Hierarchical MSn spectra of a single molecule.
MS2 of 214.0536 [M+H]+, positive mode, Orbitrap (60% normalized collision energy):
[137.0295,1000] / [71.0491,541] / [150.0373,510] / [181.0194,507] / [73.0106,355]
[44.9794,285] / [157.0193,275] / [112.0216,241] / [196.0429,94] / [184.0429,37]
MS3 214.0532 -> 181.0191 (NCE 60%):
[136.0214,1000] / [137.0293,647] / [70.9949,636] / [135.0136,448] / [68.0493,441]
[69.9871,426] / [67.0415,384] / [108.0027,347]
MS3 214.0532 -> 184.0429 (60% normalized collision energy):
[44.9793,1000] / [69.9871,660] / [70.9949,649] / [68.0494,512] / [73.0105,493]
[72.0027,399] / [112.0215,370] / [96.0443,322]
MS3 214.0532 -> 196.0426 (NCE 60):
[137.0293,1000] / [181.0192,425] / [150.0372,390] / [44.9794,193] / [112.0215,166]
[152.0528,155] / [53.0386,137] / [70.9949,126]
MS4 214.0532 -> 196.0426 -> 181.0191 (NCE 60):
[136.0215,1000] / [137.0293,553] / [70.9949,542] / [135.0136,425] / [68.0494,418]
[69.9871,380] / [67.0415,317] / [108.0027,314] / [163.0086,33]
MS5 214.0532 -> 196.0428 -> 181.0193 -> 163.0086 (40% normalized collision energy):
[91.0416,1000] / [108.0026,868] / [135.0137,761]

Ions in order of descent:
C9H12NO3S+ -(CH5O)-> C8H7NO2S+
C9H12NO3S+ -(CH2O)-> C8H10NO2S+
C9H12NO3S+ -(H2O)-> C9H10NO2S+ -(CH3)-> C8H7NO2S+ -(H2O)-> C8H5NOS+
- Formula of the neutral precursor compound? C9H11NO3S
- Assigned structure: Cc1nc(C2CCCO2)sc1C(=O)O
